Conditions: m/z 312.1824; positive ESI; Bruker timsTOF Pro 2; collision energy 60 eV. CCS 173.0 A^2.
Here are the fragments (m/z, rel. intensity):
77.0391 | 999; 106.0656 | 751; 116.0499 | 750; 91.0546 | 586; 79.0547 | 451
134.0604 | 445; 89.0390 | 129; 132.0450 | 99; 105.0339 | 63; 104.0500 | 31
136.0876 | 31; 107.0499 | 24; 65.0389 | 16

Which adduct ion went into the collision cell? [M+H]+
Which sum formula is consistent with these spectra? C17H21N5O
Which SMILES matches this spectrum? CNc1ccccc1C(=O)N1CCN(c2nccnc2C)CC1
